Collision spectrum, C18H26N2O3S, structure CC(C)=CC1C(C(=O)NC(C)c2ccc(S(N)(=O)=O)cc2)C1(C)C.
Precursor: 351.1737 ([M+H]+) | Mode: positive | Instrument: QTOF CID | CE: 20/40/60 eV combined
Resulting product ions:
[77.0399,75] C6H5+ / [103.0553,172] C8H7+ / [104.0626,113] C8H8+ / [120.0816,451] C8H10N+ / [121.0687,211] / [168.1391,164] C10H18NO+ / [184.0436,999] C8H10NO2S+ / [351.1748,202] C18H27N2O3S+
